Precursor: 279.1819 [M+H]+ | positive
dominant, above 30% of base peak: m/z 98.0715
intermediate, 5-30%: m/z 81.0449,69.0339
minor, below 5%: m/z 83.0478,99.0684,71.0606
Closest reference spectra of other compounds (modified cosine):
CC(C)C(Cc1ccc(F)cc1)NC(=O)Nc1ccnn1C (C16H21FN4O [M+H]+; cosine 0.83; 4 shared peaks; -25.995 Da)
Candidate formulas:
C14H22N4O2 (+1.2 ppm), C11H23FN4O3 (-2.9 ppm), C9H23ClN8 (+4.3 ppm), C12H27N2O3P (-4.7 ppm), C13H26O6 (+6.1 ppm); 7 CHNOPSFCl formulas within 10 ppm
Based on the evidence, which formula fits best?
C14H22N4O2
MS2 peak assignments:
98.0715 C4H8N3+; 81.0449 C4H5N2+; 69.0339 C4H5O+
Sum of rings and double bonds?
6
Proposed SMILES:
Cc1cc(NC(=O)CNC(=O)C2CC2)n(C(C)(C)C)n1
Instrument:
Bruker timsTOF Pro 2
Energy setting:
60 eV
CCS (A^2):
166.9
